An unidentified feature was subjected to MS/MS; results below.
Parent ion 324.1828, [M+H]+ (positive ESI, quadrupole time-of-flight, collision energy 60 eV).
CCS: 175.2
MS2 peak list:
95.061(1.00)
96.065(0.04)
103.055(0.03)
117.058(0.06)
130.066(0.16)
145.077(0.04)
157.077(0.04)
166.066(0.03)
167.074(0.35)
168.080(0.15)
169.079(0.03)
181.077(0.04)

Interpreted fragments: 181.077 C12H9N2+; 169.079 C11H9N2+; 167.074 C12H9N+; 166.066 C12H8N+; 157.077 C10H9N2+; 145.077 C9H9N2+; 95.061 C5H7N2+. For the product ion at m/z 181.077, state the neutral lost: C6H13N3O. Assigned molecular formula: C18H21N5O. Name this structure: (2S,3S)-N-[(1-methyl-1H-pyrazol-3-yl)methyl]-2-(1-phenyl-1H-pyrazol-5-yl)oxolan-3-amine. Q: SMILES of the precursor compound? Cn1ccc(CNC2CCOC2c2ccnn2-c2ccccc2)n1.
